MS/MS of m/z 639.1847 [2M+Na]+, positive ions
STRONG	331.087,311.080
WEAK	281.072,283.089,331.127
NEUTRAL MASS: 308.0972
FORMULA: C15H14F2N2O3
SMILES: c1ccc(-c2coc(NC(=O)C3(F)CCOCC3)n2)c(F)c1
INSTRUMENT: Bruker timsTOF Pro 2
COLLISION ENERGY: 60 eV
CCS: 231.4
